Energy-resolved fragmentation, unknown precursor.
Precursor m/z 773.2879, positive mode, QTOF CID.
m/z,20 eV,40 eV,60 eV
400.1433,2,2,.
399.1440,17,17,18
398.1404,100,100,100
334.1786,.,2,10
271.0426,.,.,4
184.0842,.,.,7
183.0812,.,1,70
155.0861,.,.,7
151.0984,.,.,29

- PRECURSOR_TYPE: [2M+Na]+
- Major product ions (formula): 398.1404 C20H25NNaO4S+
- Write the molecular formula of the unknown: C20H25NO4S
- Enter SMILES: CC(C(=O)NC(C)(C)C)S(=O)(=O)Cc1ccccc1Oc1ccccc1
- Compound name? N-tert-butyl-2-[(2-phenoxyphenyl)methanesulfonyl]propanamide
